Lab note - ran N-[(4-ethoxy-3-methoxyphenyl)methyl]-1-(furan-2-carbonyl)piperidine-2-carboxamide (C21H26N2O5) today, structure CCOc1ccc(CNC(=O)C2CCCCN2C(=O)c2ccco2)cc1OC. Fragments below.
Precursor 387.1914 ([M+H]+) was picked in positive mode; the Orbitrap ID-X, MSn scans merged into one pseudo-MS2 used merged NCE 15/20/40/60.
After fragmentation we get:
m/z 95.0127 100 (C5H3O2+); 178.0863 86 (C10H12NO2+); 206.0812 40 (C11H12NO3+); 137.0597 4 (C8H9O2+); 67.0178 2 (C4H3O+); 94.0413 2 (C6H6O+).
